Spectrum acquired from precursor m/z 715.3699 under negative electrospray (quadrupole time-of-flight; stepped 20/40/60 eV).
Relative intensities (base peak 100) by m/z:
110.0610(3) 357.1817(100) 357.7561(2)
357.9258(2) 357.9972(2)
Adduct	[2M-H]-
Neutral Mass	358.1893
Formula	C20H26N2O4
Smiles	CC1(C)CN(C(=O)C2CC2)CCN1C(=O)CCc1ccc(C(=O)O)cc1
